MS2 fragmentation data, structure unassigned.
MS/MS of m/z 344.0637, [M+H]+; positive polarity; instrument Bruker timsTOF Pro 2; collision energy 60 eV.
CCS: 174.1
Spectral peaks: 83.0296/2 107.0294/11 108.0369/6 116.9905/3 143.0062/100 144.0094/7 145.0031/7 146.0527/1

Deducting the [M+H]+ adduct from the precursor gives 344.0637 - 1.0073 = 343.0564 Da.
Got 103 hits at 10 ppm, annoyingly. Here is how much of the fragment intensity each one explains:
C17H8F3N3O2 -1.3 ppm, 100%
C14H15ClFN3O2S +2.0 ppm, 100%
C10H8F3N9S -3.3 ppm, 100%
Fragments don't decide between C14H15ClFN3O2S and C17H8F3N3O2 here. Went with C14H15ClFN3O2S (+2.0 ppm, RDBE 8).
Identify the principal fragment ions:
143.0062 C7H5ClF+, loss of C7H11N3O2S
108.0369 C7H5F+, loss of C7H11ClN3O2S
107.0294 C7H4F+, loss of C7H12ClN3O2S
Putative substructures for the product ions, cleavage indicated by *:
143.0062 *Cc1ccc(F)cc1Cl
108.0369 *Cc1ccc(F)cc1*
107.0294 *Cc1ccc(F)cc1*
Conclusion: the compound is N(CCOC)(Cc1ccc(F)cc1Cl)C(=O)c1snnc1C, formula C14H15ClFN3O2S.
